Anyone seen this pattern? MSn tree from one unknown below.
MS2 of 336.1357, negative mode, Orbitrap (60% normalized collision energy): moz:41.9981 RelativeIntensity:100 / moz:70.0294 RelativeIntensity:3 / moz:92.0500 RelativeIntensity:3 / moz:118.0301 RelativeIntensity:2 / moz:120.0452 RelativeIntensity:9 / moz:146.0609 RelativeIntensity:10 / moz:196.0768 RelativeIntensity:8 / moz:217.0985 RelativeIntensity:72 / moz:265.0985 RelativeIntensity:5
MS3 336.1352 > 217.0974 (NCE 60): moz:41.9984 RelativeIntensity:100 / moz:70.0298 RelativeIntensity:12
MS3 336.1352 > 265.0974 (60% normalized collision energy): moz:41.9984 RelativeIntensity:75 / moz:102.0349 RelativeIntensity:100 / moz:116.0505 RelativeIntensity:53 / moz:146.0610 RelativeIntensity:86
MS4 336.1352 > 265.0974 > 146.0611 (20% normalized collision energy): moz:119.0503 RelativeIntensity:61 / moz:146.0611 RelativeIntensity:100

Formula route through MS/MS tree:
C19H18N3O3- -(C7H5NO)-> C12H13N2O2-
C19H18N3O3- -(C3H5NO)-> C16H13N2O2- -(C7H5NO)-> C9H8NO-
Question: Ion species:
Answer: [M-H]-
Question: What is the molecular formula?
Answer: C19H19N3O3
Question: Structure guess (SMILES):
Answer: O=C1CCN(C(=O)c2ccc(C(=O)Nc3ccccc3)cc2)CCN1
